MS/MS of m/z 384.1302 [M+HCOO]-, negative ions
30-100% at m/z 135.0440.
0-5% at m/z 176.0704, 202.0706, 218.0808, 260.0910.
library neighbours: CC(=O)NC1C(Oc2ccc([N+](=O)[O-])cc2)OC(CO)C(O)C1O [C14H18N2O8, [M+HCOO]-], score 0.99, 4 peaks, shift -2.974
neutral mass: 339.1318
formula: C16H21NO7
smiles: CC(=O)NC1C(Oc2ccc(C(C)=O)cc2)OC(CO)C(O)C1O
instrument: Orbitrap ID-X
collision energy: 15% (normalized)
